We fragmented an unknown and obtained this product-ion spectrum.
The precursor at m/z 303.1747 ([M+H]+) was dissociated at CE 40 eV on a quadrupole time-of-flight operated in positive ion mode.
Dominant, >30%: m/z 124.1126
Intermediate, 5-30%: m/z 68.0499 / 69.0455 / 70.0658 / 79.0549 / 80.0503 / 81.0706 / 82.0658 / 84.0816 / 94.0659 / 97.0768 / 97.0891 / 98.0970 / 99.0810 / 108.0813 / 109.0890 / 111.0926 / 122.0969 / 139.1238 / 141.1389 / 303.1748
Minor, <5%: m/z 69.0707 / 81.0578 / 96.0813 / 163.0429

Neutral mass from [M+H]+: 303.1747 - 1.0073 = 302.1674 Da.
Accurate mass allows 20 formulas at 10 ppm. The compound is C14H26N2O3S (+3.3 ppm, 3 rings plus double bonds).
So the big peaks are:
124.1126 C8H14N+, loss of C6H13NO3S
122.0969 C8H12N+, loss of C6H15NO3S
98.0970 C6H12N+, loss of C8H15NO3S
82.0658 C5H8N+, loss of C9H19NO3S
81.0706 C6H9+, loss of C8H18N2O3S
Substructure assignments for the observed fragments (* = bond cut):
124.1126 *C1CN(C2CC2)CC1C
122.0969 *C1CN(C2CC2)CC1C
98.0970 *C(C)CN(*)C1CC1
Answer: C14H26N2O3S, CC1CN(C2CC2)CC1NS(=O)(=O)CC1CCOCC1
